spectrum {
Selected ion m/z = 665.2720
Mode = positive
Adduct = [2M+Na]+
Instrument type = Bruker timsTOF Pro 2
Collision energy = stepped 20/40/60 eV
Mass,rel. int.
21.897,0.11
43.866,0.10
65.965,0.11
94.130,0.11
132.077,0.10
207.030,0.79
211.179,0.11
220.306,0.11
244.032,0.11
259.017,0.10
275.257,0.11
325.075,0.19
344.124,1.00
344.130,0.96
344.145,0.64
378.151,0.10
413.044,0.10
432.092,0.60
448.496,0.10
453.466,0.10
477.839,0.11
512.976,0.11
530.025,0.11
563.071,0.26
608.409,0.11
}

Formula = C17H23NO3S
Fragments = 344.130 C17H23NNaO3S+, 132.077 C7H11NNa+
Smiles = CN(C(=O)CC1(CS(C)(=O)=O)CC1)C1Cc2ccccc2C1
